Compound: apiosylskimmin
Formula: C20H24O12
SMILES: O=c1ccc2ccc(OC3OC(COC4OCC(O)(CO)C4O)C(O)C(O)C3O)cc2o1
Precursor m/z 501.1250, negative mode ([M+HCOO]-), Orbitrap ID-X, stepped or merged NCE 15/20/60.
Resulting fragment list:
Tall: 161.0243
Medium: 455.1177
Short: 293.0865 / 133.0294
